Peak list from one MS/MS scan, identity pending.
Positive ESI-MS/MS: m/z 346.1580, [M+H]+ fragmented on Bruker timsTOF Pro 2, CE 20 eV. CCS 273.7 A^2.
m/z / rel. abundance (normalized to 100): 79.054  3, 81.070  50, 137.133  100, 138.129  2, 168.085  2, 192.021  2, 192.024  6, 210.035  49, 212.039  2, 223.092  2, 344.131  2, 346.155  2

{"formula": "C18H23N3O2S", "smiles": "Cn1cc(-c2nc(C(=O)OC3CC4CCC3(C)C4(C)C)cs2)cn1", "name": "1,7,7-trimethylbicyclo[2.2.1]heptan-2-yl 2-(1-methyl-1H-pyrazol-4-yl)-1,3-thiazole-4-carboxylate"}
